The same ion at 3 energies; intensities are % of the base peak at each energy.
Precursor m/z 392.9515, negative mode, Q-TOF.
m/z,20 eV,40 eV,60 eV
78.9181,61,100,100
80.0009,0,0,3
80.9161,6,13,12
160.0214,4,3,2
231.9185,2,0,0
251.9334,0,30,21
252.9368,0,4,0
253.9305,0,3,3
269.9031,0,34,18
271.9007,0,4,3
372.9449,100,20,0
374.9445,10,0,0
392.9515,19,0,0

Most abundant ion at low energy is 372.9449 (C16H7BrFN2OS-); at high energy it is 78.9181 (Br-).
{"adduct": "[M-H]-", "fragments": "372.9449 C16H7BrFN2OS-, 78.9181 Br-", "formula": "C16H9BrF2N2OS", "smiles": "O=C(Nc1c(F)cc(Br)cc1F)c1cnc(-c2ccccc2)s1"}
